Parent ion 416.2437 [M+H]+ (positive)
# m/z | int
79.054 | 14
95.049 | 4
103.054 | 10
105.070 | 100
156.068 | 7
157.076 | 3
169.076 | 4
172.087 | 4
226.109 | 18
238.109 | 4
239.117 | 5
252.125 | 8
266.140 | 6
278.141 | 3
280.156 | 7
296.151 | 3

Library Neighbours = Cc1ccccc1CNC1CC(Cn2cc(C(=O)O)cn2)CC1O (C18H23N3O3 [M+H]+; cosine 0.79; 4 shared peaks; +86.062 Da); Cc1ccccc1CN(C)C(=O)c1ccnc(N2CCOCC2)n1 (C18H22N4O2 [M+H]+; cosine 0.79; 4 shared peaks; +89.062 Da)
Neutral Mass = 415.2372
Candidate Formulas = C19H36F3NO3S (-0.9 ppm), C25H29N5O (-1.9 ppm), C17H31ClFN9 (-2.6 ppm), C19H34ClN5O3 (+3.4 ppm), C19H33F4NO4 (+4.5 ppm); 30 CHNOPSFCl formulas within 5 ppm
Formula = C25H29N5O
Precursor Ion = C25H30N5O+
Fragments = 226.109 C12H12N5+; 105.070 C8H9+; 79.054 C6H7+
Smiles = n1nc(N2CCC(COC)C2)n(CCc2ccccc2)c1-c1cn(C)c2ccccc12
Instrument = Orbitrap ID-X
Collision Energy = NCE 60%
